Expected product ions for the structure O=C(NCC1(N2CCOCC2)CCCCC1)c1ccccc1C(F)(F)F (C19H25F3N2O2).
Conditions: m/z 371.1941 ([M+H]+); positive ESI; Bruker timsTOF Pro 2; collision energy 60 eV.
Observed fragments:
67.0546 [11] "C5H7+" / 70.0652 [5] "C4H8N+" / 88.0760 [28] "C4H10NO+" / 93.0699 [5] "C7H9+" / 95.0859 [26] "C7H11+" /
102.0342 [9] "C7H4N+" / 130.0292 [63] "C8H4NO+" / 145.0265 [64] "C7H4F3+" / 150.0357 [11] / 170.0418 [7] /
173.0213 [100] "C8H4F3O+"
CCS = 178.0
